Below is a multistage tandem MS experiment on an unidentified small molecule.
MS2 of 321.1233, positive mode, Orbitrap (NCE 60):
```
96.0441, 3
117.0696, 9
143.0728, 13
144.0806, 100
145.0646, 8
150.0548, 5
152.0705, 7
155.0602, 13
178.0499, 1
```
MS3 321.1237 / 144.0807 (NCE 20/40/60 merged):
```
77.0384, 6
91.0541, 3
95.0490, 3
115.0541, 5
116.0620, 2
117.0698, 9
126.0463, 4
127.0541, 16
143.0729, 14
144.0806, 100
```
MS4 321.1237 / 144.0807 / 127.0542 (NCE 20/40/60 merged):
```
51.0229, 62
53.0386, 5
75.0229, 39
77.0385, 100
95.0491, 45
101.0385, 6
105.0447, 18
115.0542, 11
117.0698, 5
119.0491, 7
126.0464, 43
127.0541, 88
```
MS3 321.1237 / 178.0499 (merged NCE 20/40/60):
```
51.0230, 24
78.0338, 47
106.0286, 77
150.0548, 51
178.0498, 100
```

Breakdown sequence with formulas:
C19H17N2O3+, minus C9H7NO3 gives C10H10N+, minus H3N gives C10H7+
C19H17N2O3+, minus C10H9N gives C9H8NO3+
{"adduct": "[M+H]+", "formula": "C19H16N2O3", "smiles": "O=C(Nc1ccc2c(c1)OCCO2)Nc1cccc2ccccc12"}
